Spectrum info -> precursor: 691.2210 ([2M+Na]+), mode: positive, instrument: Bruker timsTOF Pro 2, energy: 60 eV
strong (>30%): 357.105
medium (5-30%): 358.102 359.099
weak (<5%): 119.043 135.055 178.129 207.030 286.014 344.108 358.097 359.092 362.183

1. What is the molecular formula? C17H19FN2O2S
2. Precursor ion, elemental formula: C34H38F2N4NaO4S2+
3. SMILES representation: COc1ccc(F)cc1C(=O)N1CCCC(c2nc(C)cs2)C1
